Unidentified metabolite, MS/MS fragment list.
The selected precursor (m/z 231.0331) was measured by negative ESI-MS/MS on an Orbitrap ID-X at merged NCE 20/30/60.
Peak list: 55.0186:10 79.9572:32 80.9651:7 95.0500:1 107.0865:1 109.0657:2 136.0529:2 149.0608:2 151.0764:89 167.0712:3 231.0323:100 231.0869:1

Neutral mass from [M-H]-: 231.0331 + 1.0073 = 232.0404 Da.
Considering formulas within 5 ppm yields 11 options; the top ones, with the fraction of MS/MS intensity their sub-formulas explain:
C7H14F2O2S2 +0.2 ppm, 8%
C9H12O5S -0.7 ppm, 100%
C11H9N2O2P +0.9 ppm, 9%
C8H10FN2O3P -4.0 ppm, 10%
C9H10ClFN2O2 -4.8 ppm, 12%
The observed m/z 151.0764 matches C9H11O2-, which is contained in C9H12O5S and absent from C9H10ClFN2O2.
Most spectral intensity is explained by C9H12O5S; it sits at -0.7 ppm with RDBE 4.
With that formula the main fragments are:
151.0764 C9H11O2-, loss of sulfur trioxide (O3S)
80.9651 HO3S-, loss of C9H10O2
79.9572 O3S-, loss of C9H11O2; SO3 radical anion
These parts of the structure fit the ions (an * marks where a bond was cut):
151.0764 *Oc1cc(C)c(C)c(O)c1C
80.9651 *S(=O)(=O)O
79.9572 *S(=O)(=O)O
The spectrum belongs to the C9H12O5S compound Cc1cc(OS(=O)(=O)O)c(C)c(O)c1C.
